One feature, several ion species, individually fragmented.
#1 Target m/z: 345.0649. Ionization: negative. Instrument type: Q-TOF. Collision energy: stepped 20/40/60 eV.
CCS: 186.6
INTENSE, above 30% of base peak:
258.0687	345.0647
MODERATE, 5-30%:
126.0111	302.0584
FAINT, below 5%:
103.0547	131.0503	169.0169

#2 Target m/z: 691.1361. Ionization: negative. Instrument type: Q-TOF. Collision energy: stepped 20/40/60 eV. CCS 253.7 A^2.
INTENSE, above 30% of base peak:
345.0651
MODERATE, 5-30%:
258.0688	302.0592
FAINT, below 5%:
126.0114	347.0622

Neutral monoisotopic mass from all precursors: 346.0722 from 345.0649 as [M-H]-; 346.0717 from 691.1361 as [2M-H]-.
1. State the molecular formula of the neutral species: C17H15ClN2O4
2. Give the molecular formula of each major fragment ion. from the [2M-H]- precursor, 345.0651 C17H14ClN2O4-; 302.0592 C16H13ClNO3-; 258.0688 C15H13ClNO-
3. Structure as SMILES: NC(=O)c1cc(NC(=O)CCc2ccc(C(=O)O)cc2)ccc1Cl
